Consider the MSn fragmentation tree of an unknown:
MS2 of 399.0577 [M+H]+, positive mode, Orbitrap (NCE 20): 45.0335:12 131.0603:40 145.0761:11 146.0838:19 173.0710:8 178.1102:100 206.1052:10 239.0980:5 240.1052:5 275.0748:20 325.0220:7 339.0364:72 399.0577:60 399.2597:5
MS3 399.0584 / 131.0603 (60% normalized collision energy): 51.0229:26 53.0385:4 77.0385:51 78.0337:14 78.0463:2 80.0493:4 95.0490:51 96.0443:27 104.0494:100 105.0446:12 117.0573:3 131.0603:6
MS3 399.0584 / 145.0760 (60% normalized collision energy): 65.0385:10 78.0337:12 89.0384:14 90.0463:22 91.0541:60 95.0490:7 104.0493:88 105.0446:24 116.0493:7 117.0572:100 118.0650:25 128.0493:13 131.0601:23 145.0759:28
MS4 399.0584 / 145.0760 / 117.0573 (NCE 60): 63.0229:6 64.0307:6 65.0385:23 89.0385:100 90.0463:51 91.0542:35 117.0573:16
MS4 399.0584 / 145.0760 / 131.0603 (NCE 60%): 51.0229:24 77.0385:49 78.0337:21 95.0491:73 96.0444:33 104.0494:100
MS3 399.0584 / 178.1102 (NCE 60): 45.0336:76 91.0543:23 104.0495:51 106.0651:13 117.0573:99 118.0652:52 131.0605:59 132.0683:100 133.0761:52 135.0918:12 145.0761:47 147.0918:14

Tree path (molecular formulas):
C17H17ClFN2O4S+, minus C9H10ClFO4S gives C8H7N2+
C17H17ClFN2O4S+, minus C8H8ClFO4S gives C9H9N2+, minus CH2N gives C8H7N+
C17H17ClFN2O4S+, minus C8H8ClFO4S gives C9H9N2+, minus CH2 gives C8H7N2+
C17H17ClFN2O4S+, minus C7H3ClFO3S gives C10H14N2O+
Formula	C17H16ClFN2O4S
Smiles	COCC(=O)N1CCc2c(NS(=O)(=O)c3cc(F)ccc3Cl)cccc21
